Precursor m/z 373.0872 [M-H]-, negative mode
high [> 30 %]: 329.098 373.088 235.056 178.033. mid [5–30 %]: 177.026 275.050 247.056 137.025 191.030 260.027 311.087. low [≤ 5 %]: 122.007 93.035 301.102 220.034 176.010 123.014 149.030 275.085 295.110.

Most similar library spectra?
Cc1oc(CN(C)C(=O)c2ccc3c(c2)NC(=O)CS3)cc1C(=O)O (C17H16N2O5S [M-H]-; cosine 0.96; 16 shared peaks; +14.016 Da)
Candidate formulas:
C24H16F2S (+1.1 ppm), C18H18N2O5S (+2.2 ppm), C21H23ClS2 (+4.0 ppm), C10H15ClN10O4 (-5.7 ppm); 149 CHNOPSFCl formulas within 10 ppm
Predicted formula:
C18H18N2O5S
Annotated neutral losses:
CO2 (carbon dioxide) to 329.098
Assigned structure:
Cc1oc(CN(C)C(=O)c2ccc3c(c2)NC(=O)C(C)S3)cc1C(=O)O
Instrument:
Bruker timsTOF Pro 2
Collision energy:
stepped 20/40/60 eV
CCS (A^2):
186.4
